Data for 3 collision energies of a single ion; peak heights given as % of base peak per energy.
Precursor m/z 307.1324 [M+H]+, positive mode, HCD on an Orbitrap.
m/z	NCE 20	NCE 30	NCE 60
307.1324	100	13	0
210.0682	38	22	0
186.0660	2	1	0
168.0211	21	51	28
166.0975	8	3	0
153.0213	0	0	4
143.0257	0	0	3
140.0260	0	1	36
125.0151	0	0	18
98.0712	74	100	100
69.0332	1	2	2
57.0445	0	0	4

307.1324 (C15H20ClN4O+) rules the low-energy spectrum, and 98.0712 (C4H8N3+) rules the high-energy one.
1. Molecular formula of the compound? C15H19ClN4O
2. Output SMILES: c1(NC(=O)CC(C)n2nc(C)nc2C)cc(Cl)ccc1C
